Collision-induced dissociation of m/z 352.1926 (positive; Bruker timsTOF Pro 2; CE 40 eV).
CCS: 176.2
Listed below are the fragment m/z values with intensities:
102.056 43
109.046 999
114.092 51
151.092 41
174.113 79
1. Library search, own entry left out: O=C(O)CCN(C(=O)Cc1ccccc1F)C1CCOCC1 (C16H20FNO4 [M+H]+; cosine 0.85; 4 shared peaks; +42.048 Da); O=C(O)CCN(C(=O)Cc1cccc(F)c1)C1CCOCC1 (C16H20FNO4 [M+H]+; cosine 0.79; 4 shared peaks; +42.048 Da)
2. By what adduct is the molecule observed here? [M+H]+
3. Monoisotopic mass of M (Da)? 351.1846
4. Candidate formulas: C12H23F6N5 (-1.3 ppm), C19H26FNO4 (+2.1 ppm), C16H31Cl2N3O (+2.6 ppm), C16H26N5O2P (+8.3 ppm), C15H28F2N3O2P (-9.7 ppm); 35 CHNOPSFCl formulas within 10 ppm
5. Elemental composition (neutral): C19H26FNO4
6. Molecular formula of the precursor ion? C19H27FNO4+
7. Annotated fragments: 174.113 C8H16NO3+, 151.092 C10H12F+, 114.092 C6H12NO+, 109.046 C7H6F+, 102.056 C4H8NO2+
8. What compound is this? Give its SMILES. CC(CCc1ccccc1F)C(=O)N(CCC(=O)O)C1CCOCC1
